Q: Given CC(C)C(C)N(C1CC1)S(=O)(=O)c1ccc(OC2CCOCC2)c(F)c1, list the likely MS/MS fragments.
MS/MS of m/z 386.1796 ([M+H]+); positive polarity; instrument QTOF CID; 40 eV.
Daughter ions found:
111.0250/100 C6H4FO+
126.1286/35 C8H16N+
367.1329/5
Collision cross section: 297.4
